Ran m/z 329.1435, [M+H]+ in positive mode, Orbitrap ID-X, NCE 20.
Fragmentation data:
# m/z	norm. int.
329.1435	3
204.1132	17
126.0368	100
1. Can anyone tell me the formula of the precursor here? C17H21N4OS+
2. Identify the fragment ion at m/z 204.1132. C11H14N3O+
3. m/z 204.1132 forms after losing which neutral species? C6H7NS
4. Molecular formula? C17H20N4OS
5. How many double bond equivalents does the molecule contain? 10
6. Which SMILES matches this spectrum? Cc1nc(C)c(CN2CCN(c3nc4ccccc4o3)CC2)s1
